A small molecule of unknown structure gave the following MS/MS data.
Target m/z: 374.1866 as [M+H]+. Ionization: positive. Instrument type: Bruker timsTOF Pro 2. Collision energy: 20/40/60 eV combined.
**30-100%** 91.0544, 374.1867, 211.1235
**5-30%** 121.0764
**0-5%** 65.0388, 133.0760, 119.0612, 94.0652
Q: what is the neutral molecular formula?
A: C23H23N3O2
Q: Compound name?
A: N-(1-benzyl-4,5,6,7-tetrahydro-1H-indazol-4-yl)-2,3-dihydro-1-benzofuran-2-carboxamide
Q: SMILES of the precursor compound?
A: O=C(NC1CCCc2c1cnn2Cc1ccccc1)C1Cc2ccccc2O1
